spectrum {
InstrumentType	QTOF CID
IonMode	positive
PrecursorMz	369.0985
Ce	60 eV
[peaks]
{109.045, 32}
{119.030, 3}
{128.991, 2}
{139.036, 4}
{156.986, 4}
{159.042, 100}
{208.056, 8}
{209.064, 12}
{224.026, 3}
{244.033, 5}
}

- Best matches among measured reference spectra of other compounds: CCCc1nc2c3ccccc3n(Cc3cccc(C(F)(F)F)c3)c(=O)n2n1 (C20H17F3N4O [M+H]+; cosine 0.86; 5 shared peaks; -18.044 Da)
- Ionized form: [M+H]+
- What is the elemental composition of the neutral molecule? C18H16ClF3N2O
- Note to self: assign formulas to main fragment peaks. 244.033 C14H8ClFN+, 224.026 C14H7ClN+, 159.042 C8H6F3+, 109.045 C7H6F+
- Structure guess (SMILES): O=C(NC1CC1)c1ccc(NCc2ccccc2C(F)(F)F)cc1Cl
